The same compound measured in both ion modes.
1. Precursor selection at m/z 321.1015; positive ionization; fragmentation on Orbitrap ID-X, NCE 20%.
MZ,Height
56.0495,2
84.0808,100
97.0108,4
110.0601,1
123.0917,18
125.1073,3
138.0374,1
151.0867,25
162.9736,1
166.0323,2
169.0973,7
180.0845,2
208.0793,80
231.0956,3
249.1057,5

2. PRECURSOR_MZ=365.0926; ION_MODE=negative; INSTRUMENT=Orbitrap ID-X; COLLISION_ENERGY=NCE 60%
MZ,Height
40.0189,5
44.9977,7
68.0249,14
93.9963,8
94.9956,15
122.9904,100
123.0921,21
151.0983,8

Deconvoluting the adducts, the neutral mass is 320.0942 from 321.1015 as [M+H]+, 320.0944 from 365.0926 as [M+HCOO]-.
1. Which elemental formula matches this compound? C14H16N4O3S
2. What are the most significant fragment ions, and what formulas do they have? from the [M+H]+ precursor, 208.0793 C11H14NOS+; 97.0108 C5H5S+; 84.0808 C5H10N+
3. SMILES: O=C(O)c1cn(C2CCCN(C(=O)Cc3ccsc3)C2)nn1
